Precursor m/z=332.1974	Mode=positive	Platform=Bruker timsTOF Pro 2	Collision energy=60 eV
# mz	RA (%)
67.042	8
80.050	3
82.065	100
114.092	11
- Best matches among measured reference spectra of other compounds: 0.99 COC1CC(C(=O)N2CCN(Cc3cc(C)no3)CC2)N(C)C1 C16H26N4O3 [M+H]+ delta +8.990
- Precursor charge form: [M+H]+
- Which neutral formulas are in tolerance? C18H25N3O3 (+1.6 ppm), C15H26FN3O4 (-1.8 ppm), C18H25F4N (-6.6 ppm); 23 CHNOPSFCl formulas within 10 ppm
- So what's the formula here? C18H25N3O3
- Composition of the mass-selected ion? C18H26N3O3+
- Annotated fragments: 114.092 C6H12NO+, 82.065 C5H8N+, 67.042 C4H5N+
- Structure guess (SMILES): CN1CC(OC)CC1C(=O)N(CCOC)Cc1ccc(C#N)cc1
